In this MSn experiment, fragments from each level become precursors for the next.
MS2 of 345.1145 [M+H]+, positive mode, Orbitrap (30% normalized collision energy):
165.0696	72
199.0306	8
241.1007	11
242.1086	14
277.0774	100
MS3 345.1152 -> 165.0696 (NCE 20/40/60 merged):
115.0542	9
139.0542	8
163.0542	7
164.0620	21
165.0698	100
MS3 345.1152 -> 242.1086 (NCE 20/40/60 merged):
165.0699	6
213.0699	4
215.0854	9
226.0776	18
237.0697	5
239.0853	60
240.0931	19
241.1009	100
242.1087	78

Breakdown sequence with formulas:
C22H18ClN2+ -(C9H9ClN2)-> C13H9+
C22H18ClN2+ -(C3H4ClN2)-> C19H14+
1. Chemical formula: C22H17ClN2
2. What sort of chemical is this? Triphenyl compounds
3. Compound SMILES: Clc1ccccc1C(c1ccccc1)(c1ccccc1)n1ccnc1
4. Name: clotrimazole
